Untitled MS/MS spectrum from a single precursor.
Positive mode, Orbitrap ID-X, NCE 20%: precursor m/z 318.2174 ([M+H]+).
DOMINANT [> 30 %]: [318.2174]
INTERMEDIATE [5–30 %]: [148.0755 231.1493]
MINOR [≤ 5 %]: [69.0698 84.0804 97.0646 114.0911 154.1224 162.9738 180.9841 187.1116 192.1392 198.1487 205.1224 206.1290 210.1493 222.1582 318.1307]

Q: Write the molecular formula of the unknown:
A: C18H27N3O2
Q: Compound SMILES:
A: C1(CNC(=O)c2cccc(N(C)C)c2)(N2CCOCC2)CCC1
